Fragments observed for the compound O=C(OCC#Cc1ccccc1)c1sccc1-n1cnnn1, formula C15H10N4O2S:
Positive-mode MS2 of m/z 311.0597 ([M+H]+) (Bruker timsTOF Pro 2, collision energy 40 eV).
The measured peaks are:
MAJOR (over 30%): 115.055. MODERATE (5 to 30%): 150.996 180.082. MINOR (up to 5%): 79.030 95.991 128.051 168.081.
CCS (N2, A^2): 242.9
